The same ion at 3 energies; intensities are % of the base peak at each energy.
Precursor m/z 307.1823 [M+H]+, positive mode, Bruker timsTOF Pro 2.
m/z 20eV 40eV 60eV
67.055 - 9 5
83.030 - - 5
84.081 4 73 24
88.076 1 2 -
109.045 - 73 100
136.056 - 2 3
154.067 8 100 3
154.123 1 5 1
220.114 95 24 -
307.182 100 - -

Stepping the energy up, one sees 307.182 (C17H24FN2O2+) lose its lead to 109.045 (C7H6F+).
1. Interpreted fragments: 220.114 C13H15FNO+; 154.067 C8H9FNO+; 109.045 C7H6F+; 84.081 C5H10N+
2. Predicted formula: C17H23FN2O2
3. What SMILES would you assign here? C1CCC(NC(=O)Cc2ccc(F)cc2)C1N1CCC(O)C1
